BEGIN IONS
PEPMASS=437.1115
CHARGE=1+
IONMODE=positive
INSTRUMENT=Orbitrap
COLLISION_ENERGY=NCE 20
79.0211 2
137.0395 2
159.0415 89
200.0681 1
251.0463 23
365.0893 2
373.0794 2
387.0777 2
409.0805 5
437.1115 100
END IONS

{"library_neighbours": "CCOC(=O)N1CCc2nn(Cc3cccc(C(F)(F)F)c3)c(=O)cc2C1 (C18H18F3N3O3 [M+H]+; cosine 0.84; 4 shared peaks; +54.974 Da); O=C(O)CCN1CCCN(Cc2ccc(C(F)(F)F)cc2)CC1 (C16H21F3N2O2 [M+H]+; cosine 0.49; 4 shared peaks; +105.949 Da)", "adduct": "[M+H]+", "formula": "C21H16F4N2O4", "precursor_ion": "C21H17F4N2O4+", "smiles": "CCOC(=O)c1nn(-c2ccc(F)cc2)c(=O)cc1OCc1cccc(C(F)(F)F)c1"}
